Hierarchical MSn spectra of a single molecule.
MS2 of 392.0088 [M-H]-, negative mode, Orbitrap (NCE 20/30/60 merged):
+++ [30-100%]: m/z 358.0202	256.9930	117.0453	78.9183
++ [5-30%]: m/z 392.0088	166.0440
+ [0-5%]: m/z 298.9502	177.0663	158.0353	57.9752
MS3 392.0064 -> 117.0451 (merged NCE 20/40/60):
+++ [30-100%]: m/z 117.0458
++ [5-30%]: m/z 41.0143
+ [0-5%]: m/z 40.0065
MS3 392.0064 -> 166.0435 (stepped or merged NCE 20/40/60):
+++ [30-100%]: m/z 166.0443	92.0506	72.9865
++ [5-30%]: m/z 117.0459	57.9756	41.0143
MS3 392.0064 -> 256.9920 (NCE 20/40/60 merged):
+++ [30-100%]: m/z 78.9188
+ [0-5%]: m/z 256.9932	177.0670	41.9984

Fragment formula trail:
C16H15BrN3O2S- -(C9H7BrO2)-> C7H8N3S-
C16H15BrN3O2S- -(C7H5NS)-> C9H10BrN2O2-
State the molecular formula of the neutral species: C16H16BrN3O2S. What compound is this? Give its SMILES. COc1ccc(CC(=O)NNC(=S)Nc2ccccc2)cc1Br.
